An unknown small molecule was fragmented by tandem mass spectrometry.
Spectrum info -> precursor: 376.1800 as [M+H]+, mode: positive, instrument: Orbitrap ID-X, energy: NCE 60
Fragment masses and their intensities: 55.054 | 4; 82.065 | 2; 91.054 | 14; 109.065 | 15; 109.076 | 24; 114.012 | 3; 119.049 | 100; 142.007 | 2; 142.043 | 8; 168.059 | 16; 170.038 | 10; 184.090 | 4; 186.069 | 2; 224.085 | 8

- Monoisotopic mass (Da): 375.1729
- Composition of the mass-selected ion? C18H26N5O2S+
- Main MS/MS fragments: 170.038 C6H8N3OS+; 119.049 C8H7O+; 91.054 C7H7+
- What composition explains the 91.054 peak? C7H7+
- Neutral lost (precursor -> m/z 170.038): C12H18N2O
- what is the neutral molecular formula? C18H25N5O2S
- RDB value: 9
- Substructure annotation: amide; thioether; benzene ring
- Resolved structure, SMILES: Cc1cccc(C(=O)NC(c2nnc(SCC(N)=O)n2CC)C(C)C)c1
